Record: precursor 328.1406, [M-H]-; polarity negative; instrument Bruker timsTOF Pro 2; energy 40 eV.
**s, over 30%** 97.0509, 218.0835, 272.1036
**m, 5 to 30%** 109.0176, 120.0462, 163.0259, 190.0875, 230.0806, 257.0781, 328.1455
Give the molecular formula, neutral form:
C16H19N5O3
What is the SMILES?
COc1ccc(CN2CC(C(=O)Nc3nncn3C)CC2=O)cc1
